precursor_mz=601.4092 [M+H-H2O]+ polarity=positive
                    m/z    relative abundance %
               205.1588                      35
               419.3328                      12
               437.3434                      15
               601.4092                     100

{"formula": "C36H58O8", "fragments": "437.3434 C30H45O2+; 419.3328 C30H43O+; 205.1588 C14H21O+", "np_class": "Terpenoids / Triterpenoids / Oleanane triterpenoids", "groups": "alcohol; glycoside", "smiles": "C1(O)C(C)OC(OC2CCC3(C)C(CCC4(C)C3C=CC35OCC6(CCC(C)(C)CC63)C(O)CC45C)C2(C)CO)C(O)C1O", "instrument": "Orbitrap ID-X", "collision_energy": "NCE 20"}
